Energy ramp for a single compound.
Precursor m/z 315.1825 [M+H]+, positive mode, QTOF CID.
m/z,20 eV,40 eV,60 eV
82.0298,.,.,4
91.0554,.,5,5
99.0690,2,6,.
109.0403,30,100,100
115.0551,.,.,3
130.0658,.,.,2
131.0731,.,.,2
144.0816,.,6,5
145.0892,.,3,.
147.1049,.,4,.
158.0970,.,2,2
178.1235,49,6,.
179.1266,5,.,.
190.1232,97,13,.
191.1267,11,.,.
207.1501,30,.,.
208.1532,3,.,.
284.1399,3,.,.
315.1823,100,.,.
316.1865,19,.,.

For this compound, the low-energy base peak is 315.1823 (C17H23N4O2+) and the high-energy base peak is 109.0403 (C5H5N2O+).
So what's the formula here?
C17H22N4O2
Annotation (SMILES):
O=C(NCC1OCCN(C)C1c1ccccc1)c1cn[nH]c1C
